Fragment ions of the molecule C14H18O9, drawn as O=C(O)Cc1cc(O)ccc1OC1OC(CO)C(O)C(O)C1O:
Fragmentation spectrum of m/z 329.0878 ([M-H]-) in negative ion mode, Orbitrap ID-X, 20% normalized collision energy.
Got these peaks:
<peaks>
59.0134(0.09) [C2H3O2-]
71.0134(0.62) [C3H3O2-]
73.0291(0.21) [C3H5O2-]
85.0291(0.19) [C4H5O2-]
89.0240(0.09) [C3H5O3-]
99.0085(0.12) [C4H3O3-]
101.0241(0.59) [C4H5O3-]
113.0241(0.48) [C5H5O3-]
123.0449(0.95) [C7H7O2-]
143.0350(0.06) [C6H7O4-]
159.0297(0.18) [C6H7O5-]
161.0454(1.00) [C6H9O5-]
167.0347(0.07) [C8H7O4-]
329.0875(0.08) [C14H17O9-]
</peaks>
